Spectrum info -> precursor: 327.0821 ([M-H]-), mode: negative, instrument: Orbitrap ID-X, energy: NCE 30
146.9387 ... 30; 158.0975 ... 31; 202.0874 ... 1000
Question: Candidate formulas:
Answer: C10H16N8OS2 (+1.6 ppm), C16H21ClO3S (-1.9 ppm), C9H18ClFN6O2S (+2.8 ppm), C11H18F2N2O5S (-3.3 ppm), C17H16N2O3S (+3.7 ppm); 37 CHNOPSFCl formulas within 5 ppm
Question: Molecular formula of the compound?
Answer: C17H16N2O3S
Question: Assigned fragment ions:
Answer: 202.0874 C12H12NO2-, 158.0975 C11H12N-
Question: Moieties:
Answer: lactone, urea, benzene ring, piperidine, thiophene
Question: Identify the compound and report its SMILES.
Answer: O=C1OC2(CCN(C(=O)Nc3cccs3)CC2)c2ccccc21
